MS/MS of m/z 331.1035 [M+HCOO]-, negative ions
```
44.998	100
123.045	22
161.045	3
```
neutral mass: 286.1053
formula: C13H18O7
fragments: 123.045 C7H7O2-, 44.998 CHO2-
class: Organooxygen compounds / Carbohydrates and carbohydrate conjugates
smiles: OCc1ccc(OC2OC(CO)C(O)C(O)C2O)cc1
name: Gastrodin
reported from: Gastrodia elata, Gymnadenia conopsea, Anoectochilus formosanus and 1 more
instrument: Orbitrap ID-X
collision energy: NCE 20%
